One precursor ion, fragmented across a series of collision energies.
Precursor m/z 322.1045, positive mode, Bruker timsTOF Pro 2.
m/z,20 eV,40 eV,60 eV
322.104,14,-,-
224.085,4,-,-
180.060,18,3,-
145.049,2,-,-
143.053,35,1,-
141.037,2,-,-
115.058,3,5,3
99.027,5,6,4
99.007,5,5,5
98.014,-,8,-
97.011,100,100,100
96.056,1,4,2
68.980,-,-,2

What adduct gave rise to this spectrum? [M+H]+
Which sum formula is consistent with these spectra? C15H19N3OS2
Suggested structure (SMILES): O=C(CC1CCSCC1)Nc1ccnn1Cc1ccsc1
